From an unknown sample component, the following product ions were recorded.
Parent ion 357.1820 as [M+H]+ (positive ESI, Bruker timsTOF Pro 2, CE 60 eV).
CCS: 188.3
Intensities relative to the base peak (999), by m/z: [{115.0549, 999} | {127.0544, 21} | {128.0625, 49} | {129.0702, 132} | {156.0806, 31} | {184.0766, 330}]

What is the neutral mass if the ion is [M+H]+? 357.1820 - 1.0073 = 356.1747 Da.
58 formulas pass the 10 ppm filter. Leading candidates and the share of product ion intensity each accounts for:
C18H29FN2S2 -2.5 ppm, 97%
C11H26FN6O4P +2.8 ppm, 88%
C20H24N2O4 +3.1 ppm, 100%
C18H21FN6O -3.8 ppm, 100%
C20H25ClN4 -5.8 ppm, 100%
Fragment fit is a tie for C20H24N2O4 and C20H25ClN4. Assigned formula C20H24N2O4 (+3.1 ppm, RDBE 10).
Fragment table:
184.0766 C12H10NO+, loss of C8H15NO3
156.0806 C11H10N+, loss of C9H15NO4
The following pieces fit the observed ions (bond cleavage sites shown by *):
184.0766 *C(=O)c1ccc(-c2ccccc2)n1C
156.0806 *c1ccc(-c2ccccc2)n1C
ID: Cn1c(C(=O)N(CCC(=O)O)C2CCOCC2)ccc1-c1ccccc1  FORMULA: C20H24N2O4
